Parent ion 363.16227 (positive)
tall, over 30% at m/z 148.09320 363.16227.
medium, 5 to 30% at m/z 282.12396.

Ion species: [M+H]+. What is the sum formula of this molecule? C18H20F2N4O2. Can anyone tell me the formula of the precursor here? C18H21F2N4O2+. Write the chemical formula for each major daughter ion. 282.12396 C16H16N3O2+; 148.09320 C7H12F2N+. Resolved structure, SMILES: O=C(NC1CCN(CC(F)F)CC1)c1cnc(Oc2ccccc2)cn1. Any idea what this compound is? N-[1-(2,2-difluoroethyl)piperidin-4-yl]-5-phenoxypyrazine-2-carboxamide. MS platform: Orbitrap ID-X. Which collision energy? NCE 20%.
